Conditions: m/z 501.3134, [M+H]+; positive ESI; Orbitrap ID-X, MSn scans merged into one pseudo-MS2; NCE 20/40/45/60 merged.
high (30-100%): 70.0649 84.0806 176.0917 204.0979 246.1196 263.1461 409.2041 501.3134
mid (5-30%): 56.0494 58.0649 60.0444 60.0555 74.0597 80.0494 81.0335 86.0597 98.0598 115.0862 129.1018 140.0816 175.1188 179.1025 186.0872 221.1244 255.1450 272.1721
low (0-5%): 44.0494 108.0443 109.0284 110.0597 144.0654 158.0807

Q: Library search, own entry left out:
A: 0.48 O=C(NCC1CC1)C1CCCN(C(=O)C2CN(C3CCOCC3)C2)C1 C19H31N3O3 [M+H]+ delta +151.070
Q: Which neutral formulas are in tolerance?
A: C30H45O4P (+1.2 ppm), C21H40N8O6 (-1.9 ppm), C25H40N8OS (+3.1 ppm), C29H42ClFN4 (-4.2 ppm), C24H41F5N2O3 (+4.8 ppm); 60 CHNOPSFCl formulas within 5 ppm
Q: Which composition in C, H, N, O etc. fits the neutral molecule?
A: C21H40N8O6
Q: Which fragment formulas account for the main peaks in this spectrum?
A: 255.1450 C11H19N4O3+; 129.1018 C6H13N2O+; 86.0597 C4H8NO+; 84.0806 C5H10N+; 74.0597 C3H8NO+; 70.0649 C4H8N+; 60.0555 CH6N3+; 56.0494 C3H6N+
Q: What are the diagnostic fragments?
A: 70.0649 = pyrrolinium (proline/pyrrolidine immonium)
Q: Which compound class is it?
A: Organic Polymers / Polypeptides
Q: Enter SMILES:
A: CC(O)C(N)C(=O)NC(CCCCN)C(=O)N1CCCC1C(=O)NC(CCCN=C(N)N)C(=O)O
Q: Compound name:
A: Tuftsin
